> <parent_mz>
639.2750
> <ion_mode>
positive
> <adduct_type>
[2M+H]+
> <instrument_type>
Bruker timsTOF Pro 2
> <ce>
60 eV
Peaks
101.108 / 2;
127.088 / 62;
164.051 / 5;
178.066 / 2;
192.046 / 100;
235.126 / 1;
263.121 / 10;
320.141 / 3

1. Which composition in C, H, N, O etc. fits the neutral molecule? C16H18FN3O3
2. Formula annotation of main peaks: 164.051 C9H7FNO+; 127.088 C6H11N2O+
3. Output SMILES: CCN1CCN(C(=O)c2cc3c(OC)ccc(F)c3[nH]2)CC1=O
